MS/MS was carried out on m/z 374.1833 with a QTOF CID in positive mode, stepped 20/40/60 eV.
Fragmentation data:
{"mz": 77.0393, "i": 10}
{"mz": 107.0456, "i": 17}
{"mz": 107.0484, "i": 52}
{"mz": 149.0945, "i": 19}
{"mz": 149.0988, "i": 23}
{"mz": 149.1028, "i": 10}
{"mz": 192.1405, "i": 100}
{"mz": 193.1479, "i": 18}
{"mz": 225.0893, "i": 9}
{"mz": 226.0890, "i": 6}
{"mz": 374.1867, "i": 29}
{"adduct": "[M+Na]+", "formula": "C21H25N3O2", "smiles": "Cc1ccc(-c2noc(CN(C)Cc3cccc(OC(C)C)c3)n2)cc1", "name": "methyl({[3-(4-methylphenyl)-1,2,4-oxadiazol-5-yl]methyl}){[3-(propan-2-yloxy)phenyl]methyl}amine"}
